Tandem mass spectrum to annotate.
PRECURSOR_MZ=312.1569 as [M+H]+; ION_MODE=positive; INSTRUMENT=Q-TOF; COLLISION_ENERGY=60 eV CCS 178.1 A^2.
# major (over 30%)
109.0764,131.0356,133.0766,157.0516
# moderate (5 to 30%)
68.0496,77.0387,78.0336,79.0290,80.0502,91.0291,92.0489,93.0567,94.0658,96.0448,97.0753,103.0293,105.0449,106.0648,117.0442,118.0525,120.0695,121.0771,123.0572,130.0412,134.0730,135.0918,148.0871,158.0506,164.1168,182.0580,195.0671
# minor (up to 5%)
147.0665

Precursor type [M+H]+; M(neutral) = 312.1569 - 1.0073 = 311.1496 Da.
Accurate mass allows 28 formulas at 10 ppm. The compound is C15H17N7O (+0.5 ppm, 11 rings plus double bonds).
Product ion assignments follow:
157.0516 C8H5N4+, loss of C7H13N3O
135.0918 C8H11N2+, loss of C7H7N5O
133.0766 C8H9N2+, loss of C7H9N5O
131.0356 C6H3N4+, loss of C9H15N3O
109.0764 C6H9N2+, loss of C9H9N5O
For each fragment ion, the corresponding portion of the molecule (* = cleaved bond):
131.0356 *C(*)Nc1ccc(C#N)nn1
109.0764 *C(*)c1cnn(C)c1C
The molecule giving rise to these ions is Cc1c(C2C(Nc3ccc(C#N)nn3)CC(=O)N2C)cnn1C (C15H17N7O).
